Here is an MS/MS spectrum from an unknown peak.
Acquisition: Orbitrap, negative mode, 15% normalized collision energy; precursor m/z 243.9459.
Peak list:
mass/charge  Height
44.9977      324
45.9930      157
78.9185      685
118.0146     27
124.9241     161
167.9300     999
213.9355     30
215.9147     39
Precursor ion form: [M+HCOO]-
Can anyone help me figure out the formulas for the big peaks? 167.9300 C2H3BrNO3-; 78.9185 Br-; 45.9930 NO2-
Diagnostic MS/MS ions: 78.9185 = bromide
Give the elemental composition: C3H6BrNO4
Compound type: Allyl-type 1,3-dipolar organic compounds / Organic nitro compounds
Please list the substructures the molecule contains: alcohol, nitro
SMILES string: O=[N+]([O-])C(Br)(CO)CO
What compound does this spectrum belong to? bronopol
